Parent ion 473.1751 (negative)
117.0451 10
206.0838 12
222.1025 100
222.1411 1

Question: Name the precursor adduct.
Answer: [M+Cl]-
Question: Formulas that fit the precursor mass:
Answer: C18H28FN8O2P (0.0 ppm), C27H26N4O2 (+0.3 ppm), C19H27F5N4O2 (+0.6 ppm), C18H35ClN4O4S (-2.4 ppm), C17H32F5N2O3P (-3.1 ppm); 75 CHNOPSFCl formulas within 5 ppm
Question: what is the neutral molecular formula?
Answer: C27H26N4O2
Question: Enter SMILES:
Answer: COCCn1cc(CC(=O)NC(c2ccccc2)c2nc3ccccc3[nH]2)c2ccccc21
Question: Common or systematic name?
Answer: N-[1H-benzimidazol-2-yl(phenyl)methyl]-2-[1-(2-methoxyethyl)-1H-indol-3-yl]acetamide
Question: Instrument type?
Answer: Orbitrap ID-X
Question: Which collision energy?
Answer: NCE 60%
